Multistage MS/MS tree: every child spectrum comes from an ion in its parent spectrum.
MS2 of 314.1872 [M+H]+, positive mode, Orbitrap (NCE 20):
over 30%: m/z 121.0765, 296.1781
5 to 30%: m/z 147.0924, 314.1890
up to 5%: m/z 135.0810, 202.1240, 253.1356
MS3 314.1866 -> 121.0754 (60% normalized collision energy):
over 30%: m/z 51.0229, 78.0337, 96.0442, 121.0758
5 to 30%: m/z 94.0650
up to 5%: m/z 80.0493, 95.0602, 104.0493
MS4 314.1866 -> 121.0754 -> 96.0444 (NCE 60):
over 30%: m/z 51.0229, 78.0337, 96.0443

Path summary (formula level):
C18H24N3O2+ -(C11H15NO2)-> C7H9N2+
Molecular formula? C18H23N3O2. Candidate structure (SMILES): COc1ccc(C(O)CN2CCN(c3ccccn3)CC2)cc1. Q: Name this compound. 1-(4-METHOXYPHENYL)-2-[4-(PYRIDIN-2-YL)PIPERAZIN-1-YL]ETHAN-1-OL.
